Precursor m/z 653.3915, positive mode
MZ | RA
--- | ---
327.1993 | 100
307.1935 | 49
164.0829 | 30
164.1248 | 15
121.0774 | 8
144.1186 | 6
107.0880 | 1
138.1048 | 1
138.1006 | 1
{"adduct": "[2M+H]+", "formula": "C16H24F2N4O", "precursor_ion": "C32H49F4N8O2+", "smiles": "O=C(NCCC1CCC(F)(F)CC1)NC1CCc2cn[nH]c2C1", "instrument": "Bruker timsTOF Pro 2", "collision_energy": "40 eV", "ccs": "243.8"}
